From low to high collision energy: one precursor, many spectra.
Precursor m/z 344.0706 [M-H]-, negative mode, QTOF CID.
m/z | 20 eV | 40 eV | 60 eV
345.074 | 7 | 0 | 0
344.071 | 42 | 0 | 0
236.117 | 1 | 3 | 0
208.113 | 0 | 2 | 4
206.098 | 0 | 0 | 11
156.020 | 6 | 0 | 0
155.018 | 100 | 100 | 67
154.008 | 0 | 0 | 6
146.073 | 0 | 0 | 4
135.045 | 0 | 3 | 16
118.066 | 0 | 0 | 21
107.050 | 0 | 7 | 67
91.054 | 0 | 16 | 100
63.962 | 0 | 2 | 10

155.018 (C7H7O2S-) is most intense at low collision energy but is overtaken by 91.054 (C7H7-) at high collision energy.
{"formula": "C16H15N3O4S", "smiles": "Cc1cc(S(=O)(=O)Nc2ccc3c(C)n[nH]c3c2)ccc1C(=O)O"}
